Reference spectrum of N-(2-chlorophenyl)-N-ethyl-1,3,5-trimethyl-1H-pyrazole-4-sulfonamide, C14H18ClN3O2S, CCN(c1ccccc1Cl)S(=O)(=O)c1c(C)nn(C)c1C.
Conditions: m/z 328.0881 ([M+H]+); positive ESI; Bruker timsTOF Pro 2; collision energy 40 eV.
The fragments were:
big peaks (30-100%): 110.0845, 140.0270
mid-size peaks (5-30%): 109.0765, 154.0426, 155.0501
small peaks (0-5%): 94.0660, 95.0611, 118.0660, 119.0733, 173.0388
